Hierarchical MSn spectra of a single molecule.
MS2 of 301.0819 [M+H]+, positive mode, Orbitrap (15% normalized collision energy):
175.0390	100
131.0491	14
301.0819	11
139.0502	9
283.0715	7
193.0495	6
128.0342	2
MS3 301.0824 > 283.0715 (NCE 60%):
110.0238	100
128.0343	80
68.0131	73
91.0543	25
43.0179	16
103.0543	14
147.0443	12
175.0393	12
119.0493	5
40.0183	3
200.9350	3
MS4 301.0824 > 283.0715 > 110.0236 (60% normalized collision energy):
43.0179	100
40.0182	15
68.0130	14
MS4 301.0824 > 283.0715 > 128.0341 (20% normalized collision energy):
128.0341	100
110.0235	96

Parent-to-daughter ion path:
C15H13N2O5+ -(H2O)-> C15H11N2O4+ -(C10H7NO2)-> C5H4NO2+
Q: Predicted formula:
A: C15H12N2O5
Q: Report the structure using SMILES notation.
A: Cc1ocnc1C(=O)NCc1c(C(=O)O)oc2ccccc12
